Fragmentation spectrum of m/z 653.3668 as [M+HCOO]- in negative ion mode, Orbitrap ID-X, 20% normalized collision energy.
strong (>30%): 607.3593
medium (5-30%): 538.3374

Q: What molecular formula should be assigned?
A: C33H48N6O5
Q: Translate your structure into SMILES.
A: CCC(C)C(NC(=O)C(CC1CCCCC1)NC(=O)c1ccno1)C(=O)NCc1cccc(C(=O)N2CCC(CN)CC2)c1
